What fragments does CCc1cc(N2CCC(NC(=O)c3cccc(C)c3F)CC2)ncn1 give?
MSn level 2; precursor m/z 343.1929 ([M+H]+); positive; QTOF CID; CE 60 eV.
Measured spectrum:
strong (>30%): 136.088 137.041 [C8H6FO+]
medium (5-30%): 83.030 94.053 107.061 109.046 [C7H6F+] 121.065 [C8H9O+] 124.087 [C6H10N3+] 162.103 190.135
weak (<5%): 80.050 109.077
